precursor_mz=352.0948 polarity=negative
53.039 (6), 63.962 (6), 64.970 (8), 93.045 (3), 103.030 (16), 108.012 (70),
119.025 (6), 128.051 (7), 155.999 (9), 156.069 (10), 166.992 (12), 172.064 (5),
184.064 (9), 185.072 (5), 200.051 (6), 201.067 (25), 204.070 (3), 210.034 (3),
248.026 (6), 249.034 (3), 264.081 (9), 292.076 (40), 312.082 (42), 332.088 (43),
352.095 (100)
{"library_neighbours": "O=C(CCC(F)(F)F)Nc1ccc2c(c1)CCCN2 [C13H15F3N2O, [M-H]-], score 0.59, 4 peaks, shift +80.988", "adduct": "[M-H]-", "formula": "C13H18F3N3O3S", "rdbe": "5", "smiles": "N(C(=O)C(CC)CC(F)(F)F)c1ccc(S(=O)(=O)N(C)C)cn1", "instrument": "Orbitrap ID-X", "collision_energy": "NCE 20/30/60 merged"}
